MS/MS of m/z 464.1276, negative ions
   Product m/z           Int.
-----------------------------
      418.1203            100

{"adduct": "[M+HCOO]-", "formula": "C20H19F2N3O5", "precursor_ion": "C21H20F2N3O7-", "smiles": "CC1CCOC2Cn3cc(C(=O)NCc4ccc(F)cc4F)c(=O)c(O)c3C(=O)N12", "name": "Dolutegravir", "instrument": "Orbitrap ID-X", "collision_energy": "NCE 15%"}
